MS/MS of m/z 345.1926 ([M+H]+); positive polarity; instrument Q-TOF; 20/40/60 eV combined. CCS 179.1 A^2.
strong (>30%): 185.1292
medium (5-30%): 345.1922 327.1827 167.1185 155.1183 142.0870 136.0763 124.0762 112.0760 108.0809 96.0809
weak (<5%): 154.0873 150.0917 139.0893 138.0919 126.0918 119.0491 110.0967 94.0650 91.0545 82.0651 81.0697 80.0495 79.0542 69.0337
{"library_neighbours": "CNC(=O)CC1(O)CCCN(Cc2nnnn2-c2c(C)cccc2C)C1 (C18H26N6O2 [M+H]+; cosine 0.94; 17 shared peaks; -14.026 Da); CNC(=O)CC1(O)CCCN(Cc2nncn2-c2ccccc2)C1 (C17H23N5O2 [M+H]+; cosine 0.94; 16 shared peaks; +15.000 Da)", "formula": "C18H24N4O3", "smiles": "CNC(=O)CC1(O)CCCN(Cc2nc(Cc3ccccc3)no2)C1"}
